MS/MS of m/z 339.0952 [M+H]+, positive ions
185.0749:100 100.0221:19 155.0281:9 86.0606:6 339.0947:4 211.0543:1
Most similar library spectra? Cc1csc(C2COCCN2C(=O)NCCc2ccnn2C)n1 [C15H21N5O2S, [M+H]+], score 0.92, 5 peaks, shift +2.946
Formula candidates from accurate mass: C22H14N2S (+0.5 ppm), C8H17F3N4O5S (+2.2 ppm), C14H18N4O2S2 (+2.4 ppm); 101 CHNOPSFCl formulas within 10 ppm
Elemental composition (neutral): C14H18N4O2S2
Assign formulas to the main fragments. 185.0749 C8H13N2OS+, 155.0281 C6H7N2OS+, 100.0221 C4H6NS+
The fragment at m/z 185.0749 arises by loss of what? C6H6N2OS
Best-matching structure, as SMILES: Cc1csc(C2COCCN2C(=O)NCCc2cscn2)n1
MS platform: Bruker timsTOF Pro 2
CE: 20 eV
CCS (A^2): 174.4
